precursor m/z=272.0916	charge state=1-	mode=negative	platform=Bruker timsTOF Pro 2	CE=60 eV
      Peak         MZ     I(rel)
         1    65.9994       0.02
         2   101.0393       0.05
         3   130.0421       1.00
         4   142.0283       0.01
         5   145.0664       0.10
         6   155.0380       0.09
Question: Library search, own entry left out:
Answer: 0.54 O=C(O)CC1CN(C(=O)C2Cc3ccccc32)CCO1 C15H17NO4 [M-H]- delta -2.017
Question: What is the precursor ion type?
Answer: [M-H]-
Question: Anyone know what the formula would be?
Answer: C15H15NO4
Question: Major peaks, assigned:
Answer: 155.0380 C10H5NO-, 145.0664 C10H9O-, 130.0421 C9H6O-, 101.0393 C8H5-
Question: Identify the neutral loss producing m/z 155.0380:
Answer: C5H9O3
Question: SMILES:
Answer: C1(=O)CC(NC(=O)c2coc3ccc(CC)cc23)CO1
Question: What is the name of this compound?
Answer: 5-ethyl-N-[(3S)-5-oxooxolan-3-yl]-1-benzofuran-3-carboxamide
